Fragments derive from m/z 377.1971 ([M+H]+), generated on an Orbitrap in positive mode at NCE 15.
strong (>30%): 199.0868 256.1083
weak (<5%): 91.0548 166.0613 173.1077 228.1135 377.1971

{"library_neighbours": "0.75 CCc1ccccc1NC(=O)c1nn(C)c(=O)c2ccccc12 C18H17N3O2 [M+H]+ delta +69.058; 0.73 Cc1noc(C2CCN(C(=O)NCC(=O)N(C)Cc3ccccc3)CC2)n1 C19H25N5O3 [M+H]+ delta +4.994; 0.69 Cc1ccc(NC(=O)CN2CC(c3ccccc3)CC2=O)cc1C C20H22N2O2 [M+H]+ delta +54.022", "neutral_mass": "376.1899", "formula": "C22H24N4O2", "fragments": "256.1083 C14H14N3O2+, 199.0868 C12H11N2O+", "groups": "amide; benzene ring; pyrazole", "smiles": "Cc1cccc(C)c1NC(=O)CNC(=O)c1cnn(Cc2ccccc2)c1C"}
